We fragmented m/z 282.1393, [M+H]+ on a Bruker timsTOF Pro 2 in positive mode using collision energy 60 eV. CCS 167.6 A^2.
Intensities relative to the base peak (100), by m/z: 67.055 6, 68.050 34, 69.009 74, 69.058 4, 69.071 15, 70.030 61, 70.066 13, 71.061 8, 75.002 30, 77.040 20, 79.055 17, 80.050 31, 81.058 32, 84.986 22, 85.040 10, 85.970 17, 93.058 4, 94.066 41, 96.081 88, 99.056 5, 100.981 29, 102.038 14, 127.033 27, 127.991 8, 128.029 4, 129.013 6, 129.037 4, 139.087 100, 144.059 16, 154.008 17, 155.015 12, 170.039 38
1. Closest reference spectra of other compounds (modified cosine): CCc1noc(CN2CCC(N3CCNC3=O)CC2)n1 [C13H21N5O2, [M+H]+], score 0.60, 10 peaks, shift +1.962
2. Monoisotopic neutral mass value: 281.1310
3. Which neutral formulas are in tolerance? C7H14F3N9 (-1.4 ppm), C13H25Cl2NO (+2.5 ppm), C12H19N5OS (+3.5 ppm), C11H21ClFN3O2 (+4.9 ppm); 19 CHNOPSFCl formulas within 10 ppm
4. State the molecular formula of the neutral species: C12H19N5OS
5. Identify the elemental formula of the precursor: C12H20N5OS+
6. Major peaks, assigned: 139.087 C7H11N2O+, 96.081 C6H10N+, 69.009 C2HN2O+
7. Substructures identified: tertiary amine; urea
8. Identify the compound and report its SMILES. CC(C)c1nnc(NC(=O)NCCN2CC=CC2)s1
